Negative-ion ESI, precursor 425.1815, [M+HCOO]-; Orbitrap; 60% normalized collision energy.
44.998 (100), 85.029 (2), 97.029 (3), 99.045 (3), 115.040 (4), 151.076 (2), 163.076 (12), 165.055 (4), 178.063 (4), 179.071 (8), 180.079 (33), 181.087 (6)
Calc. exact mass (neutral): 380.1835. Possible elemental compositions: C20H28O7 (-0.5 ppm), C21H27ClF2N2 (+0.6 ppm), C16H24F4N4O2 (-0.6 ppm), C15H29ClN4O5 (+1.7 ppm), C21H29FO3S (+3.0 ppm); 37 CHNOPSFCl formulas within 5 ppm. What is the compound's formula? C20H28O7. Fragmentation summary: 181.087 C10H13O3-, 180.079 C10H12O3-, 179.071 C10H11O3-, 178.063 C10H10O3-, 165.055 C9H9O3-, 163.076 C10H11O2-, 115.040 C5H7O3-, 44.998 CHO2-. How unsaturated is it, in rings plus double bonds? 7. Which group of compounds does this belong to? Lipids and lipid-like molecules > Prenol lipids > Monoterpenoids. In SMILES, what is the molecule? CC=C(C)C(=O)OC1C=C(CO)C(=O)C(OC(=O)C(C)=CCO)C1C(C)C. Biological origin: Sphaeranthus confertifolius.
